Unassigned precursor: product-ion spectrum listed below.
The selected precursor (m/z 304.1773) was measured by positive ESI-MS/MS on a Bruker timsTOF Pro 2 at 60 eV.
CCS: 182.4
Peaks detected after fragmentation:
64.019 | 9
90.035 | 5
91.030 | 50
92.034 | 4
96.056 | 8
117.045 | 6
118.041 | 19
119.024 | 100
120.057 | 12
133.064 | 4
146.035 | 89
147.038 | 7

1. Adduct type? [M+H]+
2. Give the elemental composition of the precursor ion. C15H22N5O2+
3. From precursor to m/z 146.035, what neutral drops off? C8H18N2O
4. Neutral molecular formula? C15H21N5O2
5. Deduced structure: CCC(O)CN1CCN(C(=O)c2ccc3nncn3c2)CC1
6. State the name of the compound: 1-(4-{[1,2,4]triazolo[4,3-a]pyridine-6-carbonyl}piperazin-1-yl)butan-2-ol
